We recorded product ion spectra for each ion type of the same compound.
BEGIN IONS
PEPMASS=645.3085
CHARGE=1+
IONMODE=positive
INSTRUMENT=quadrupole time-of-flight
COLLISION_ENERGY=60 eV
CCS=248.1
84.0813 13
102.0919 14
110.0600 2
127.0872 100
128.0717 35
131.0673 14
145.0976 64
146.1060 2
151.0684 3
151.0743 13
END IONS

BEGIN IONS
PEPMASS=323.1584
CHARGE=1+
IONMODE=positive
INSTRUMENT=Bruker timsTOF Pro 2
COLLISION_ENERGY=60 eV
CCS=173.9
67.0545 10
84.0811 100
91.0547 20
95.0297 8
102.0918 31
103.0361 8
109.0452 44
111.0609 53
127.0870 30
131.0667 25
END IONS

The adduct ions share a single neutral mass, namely 322.1506 from 645.3085 as [2M+H]+; 322.1511 from 323.1584 as [M+H]+.
Molecular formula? C14H21F3N2O3. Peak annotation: from the [2M+H]+ precursor, 145.0976 C6H13N2O2+, 131.0673 C7H9F2+, 128.0717 C6H10NO2+, 127.0872 C6H11N2O+, 102.0919 C5H12NO+. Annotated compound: (1-carbamoylpyrrolidin-2-yl)methyl 3-(trifluoromethyl)cyclohexane-1-carboxylate. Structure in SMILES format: NC(=O)N1CCCC1COC(=O)C1CCCC(C(F)(F)F)C1.
